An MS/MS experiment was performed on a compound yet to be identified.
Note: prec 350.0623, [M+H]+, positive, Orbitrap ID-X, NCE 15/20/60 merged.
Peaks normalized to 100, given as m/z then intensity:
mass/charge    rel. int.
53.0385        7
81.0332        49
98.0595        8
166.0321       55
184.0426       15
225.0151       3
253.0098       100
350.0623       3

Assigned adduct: [M+H]+. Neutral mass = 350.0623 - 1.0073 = 349.0550 Da.
53 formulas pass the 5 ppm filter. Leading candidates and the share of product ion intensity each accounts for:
C14H17ClFNO4S -0.2 ppm, 97%
C15H15N3O3S2 -1.3 ppm, 97%
C9H16N7O2PS2 +1.6 ppm, 97%
Candidate C15H15N3O3S2 preferred (-1.3 ppm, RDBE 10); candidates such as C9H16N7O2PS2 achieve the same coverage only with more heteroatom kinds.
Interpreting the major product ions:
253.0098 C10H9N2O2S2+, loss of C5H7NO
225.0151 C9H9N2OS2+, loss of C6H7NO2
98.0595 C5H8NO+, loss of C10H8N2O2S2
81.0332 C5H5O+, loss of C10H11N3O2S2
53.0385 C4H5+, loss of C11H11N3O3S2
What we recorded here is 2-[(5,6-dimethyl-4-oxo-3,4-dihydrothieno[2,3-d]pyrimidin-2-yl)sulfanyl]-N-(2-furylmethyl)acetamide, with formula C15H15N3O3S2 and SMILES Cc1sc2nc(SCC(=O)NCc3ccco3)[nH]c(=O)c2c1C.
